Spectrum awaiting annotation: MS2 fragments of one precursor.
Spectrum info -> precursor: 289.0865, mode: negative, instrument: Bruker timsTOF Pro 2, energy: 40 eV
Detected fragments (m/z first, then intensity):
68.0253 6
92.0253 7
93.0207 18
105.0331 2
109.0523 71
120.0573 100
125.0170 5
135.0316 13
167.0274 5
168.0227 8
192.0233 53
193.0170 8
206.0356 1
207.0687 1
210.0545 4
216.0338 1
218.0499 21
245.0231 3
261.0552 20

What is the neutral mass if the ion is [M-H]-? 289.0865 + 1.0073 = 290.0938 Da.
Taking C14H15ClN4O from the 49 candidates at 10 ppm (+1.2 ppm error, RDBE 9).
What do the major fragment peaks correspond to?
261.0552 C12H10ClN4O-, loss of ethylene (C2H4)
192.0233 C10H7ClNO-, loss of C4H7N3
168.0227 C8H7ClNO-, loss of C6H7N3
135.0316 C5H3N4O-, loss of C9H11Cl
120.0573 C6H6N3-, loss of C8H8ClNO
109.0523 C4H5N4-, loss of C10H9ClO
93.0207 C3HN4-, loss of C11H13ClO
Hence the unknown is Cc1cc(Cl)ccc1C(=O)NC1(c2nnc[nH]2)CCC1, corresponding to C14H15ClN4O.
